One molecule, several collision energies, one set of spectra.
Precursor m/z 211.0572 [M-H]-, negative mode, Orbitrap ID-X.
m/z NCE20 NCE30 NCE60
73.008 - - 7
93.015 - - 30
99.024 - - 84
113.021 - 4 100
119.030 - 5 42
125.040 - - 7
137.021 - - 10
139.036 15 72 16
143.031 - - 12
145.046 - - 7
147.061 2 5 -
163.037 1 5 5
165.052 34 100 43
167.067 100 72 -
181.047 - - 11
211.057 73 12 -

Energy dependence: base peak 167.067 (C10H9F2-) at low CE -> 113.021 (C6H3F2-) at high CE.
1. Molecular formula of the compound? C11H10F2O2
2. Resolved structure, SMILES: c1(C2(C)CC2C(=O)O)ccc(F)c(F)c1
3. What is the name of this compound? 2-(3,4-difluorophenyl)-2-methylcyclopropane-1-carboxylic acid
